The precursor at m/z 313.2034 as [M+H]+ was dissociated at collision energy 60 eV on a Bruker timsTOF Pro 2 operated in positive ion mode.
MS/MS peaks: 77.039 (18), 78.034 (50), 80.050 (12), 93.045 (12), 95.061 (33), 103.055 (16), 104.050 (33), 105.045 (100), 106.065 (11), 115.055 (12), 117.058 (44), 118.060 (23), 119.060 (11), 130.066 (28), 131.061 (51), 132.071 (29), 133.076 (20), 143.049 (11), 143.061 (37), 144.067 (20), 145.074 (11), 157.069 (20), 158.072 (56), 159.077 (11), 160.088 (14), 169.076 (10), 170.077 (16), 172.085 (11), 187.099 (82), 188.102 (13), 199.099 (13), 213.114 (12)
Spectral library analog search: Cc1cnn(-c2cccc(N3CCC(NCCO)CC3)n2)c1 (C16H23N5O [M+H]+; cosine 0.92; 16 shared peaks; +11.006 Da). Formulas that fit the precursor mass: C18H24N4O (+3.6 ppm), C12H26F2N4O3 (-3.8 ppm), C18H32S2 (+5.1 ppm), C15H28N4OS (-7.2 ppm); 18 CHNOPSFCl formulas within 10 ppm. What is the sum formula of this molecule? C18H24N4O. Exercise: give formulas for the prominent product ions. 187.099 C10H11N4+, 158.072 C9H8N3+, 131.061 C8H7N2+, 105.045 C6H5N2+, 78.034 C5H4N+. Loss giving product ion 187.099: C8H14O. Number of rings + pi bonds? 9. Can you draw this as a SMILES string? Cc1cnn(-c2cccc(N3CCC(OC4CCC4)CC3)n2)c1.
